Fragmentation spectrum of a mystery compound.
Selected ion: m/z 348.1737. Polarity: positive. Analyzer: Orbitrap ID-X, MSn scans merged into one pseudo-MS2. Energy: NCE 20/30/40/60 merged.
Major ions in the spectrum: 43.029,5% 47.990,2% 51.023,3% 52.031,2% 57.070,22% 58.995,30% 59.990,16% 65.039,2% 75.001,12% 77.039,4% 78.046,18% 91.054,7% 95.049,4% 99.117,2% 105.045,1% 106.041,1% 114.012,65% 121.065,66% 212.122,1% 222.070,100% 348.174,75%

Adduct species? [M+H]+
Molecular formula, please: C18H25N3O2S
Which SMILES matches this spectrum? c1(Cc2ccc(OC)cc2)nnc(NC(=O)C(CC)CCCC)s1
